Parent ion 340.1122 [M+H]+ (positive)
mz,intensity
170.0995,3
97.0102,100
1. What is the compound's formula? C17H22ClNO2S
2. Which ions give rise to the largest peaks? 97.0102 C5H5S+
3. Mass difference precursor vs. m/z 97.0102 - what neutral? C12H18ClNO2
4. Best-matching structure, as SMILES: CCC(C)NCc1cc(Cl)c(OCc2cccs2)c(OC)c1
5. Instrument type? Orbitrap ID-X
6. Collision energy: 20% (normalized)
